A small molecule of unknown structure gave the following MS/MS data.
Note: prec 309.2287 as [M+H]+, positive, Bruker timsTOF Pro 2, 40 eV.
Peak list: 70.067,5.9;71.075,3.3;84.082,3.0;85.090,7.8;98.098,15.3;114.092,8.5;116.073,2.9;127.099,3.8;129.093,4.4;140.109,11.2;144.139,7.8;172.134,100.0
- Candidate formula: C16H28N4O2
- Compound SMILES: COCC1CN(Cc2nnc(C3CCC3)n2C)CC(C)(C)O1
